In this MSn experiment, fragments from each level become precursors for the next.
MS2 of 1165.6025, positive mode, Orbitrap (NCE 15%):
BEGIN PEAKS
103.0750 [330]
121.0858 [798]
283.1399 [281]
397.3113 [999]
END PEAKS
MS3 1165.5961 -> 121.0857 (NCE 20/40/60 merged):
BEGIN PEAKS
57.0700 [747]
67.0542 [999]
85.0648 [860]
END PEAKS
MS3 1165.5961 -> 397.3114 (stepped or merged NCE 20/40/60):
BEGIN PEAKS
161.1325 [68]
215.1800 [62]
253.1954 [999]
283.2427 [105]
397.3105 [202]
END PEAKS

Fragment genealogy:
C56H93O25+ -(C51H80O22)-> C5H13O3+
C56H93O25+ -(C29H52O23)-> C27H41O2+
- Determine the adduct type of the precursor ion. [M+H]+
- Top-ranked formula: C56H92O25
- Which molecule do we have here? Glyco-diosgenin
- Can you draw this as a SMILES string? CC1CCC2(OC1)OC1CC3C4CC=C5CC(OCCC(COC6OC(CO)C(OC7OC(CO)C(O)C(O)C7O)C(O)C6O)COC6OC(CO)C(OC7OC(CO)C(O)C(O)C7O)C(O)C6O)CCC5(C)C4CCC3(C)C1C2C
